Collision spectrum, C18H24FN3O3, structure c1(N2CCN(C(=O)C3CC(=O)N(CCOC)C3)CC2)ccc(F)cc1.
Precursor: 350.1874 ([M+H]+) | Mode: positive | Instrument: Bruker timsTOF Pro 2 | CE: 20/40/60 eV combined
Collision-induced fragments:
82.0652 (22), 88.0757 (48), 110.0604 (77), 122.0402 (3), 126.0551 (3), 136.0558 (3), 138.0555 (3), 138.0717 (9), 150.0719 (4), 152.0709 (3), 178.0905 (4), 179.0980 (6), 181.1140 (11), 193.1137 (4), 207.0937 (3), 235.1246 (2), 263.1194 (25), 289.1340 (5), 318.1615 (99), 350.1876 (100)
CCS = 187.4
